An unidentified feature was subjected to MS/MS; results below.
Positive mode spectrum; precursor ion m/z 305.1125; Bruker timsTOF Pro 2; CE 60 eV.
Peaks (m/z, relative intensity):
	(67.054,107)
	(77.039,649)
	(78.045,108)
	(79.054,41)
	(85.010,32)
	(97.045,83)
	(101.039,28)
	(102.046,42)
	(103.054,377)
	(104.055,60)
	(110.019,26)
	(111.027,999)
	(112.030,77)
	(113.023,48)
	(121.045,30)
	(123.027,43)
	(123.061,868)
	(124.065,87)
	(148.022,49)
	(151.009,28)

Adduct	[M+H]+
Neutral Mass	304.1046
Formula	C16H17FN2OS
Rdbe	9
Smiles	c12ccsc1CCN(C(=O)NCc1ccc(C)c(F)c1)C2
Name	N-[(3-fluoro-4-methylphenyl)methyl]-4H,5H,6H,7H-thieno[3,2-c]pyridine-5-carboxamide
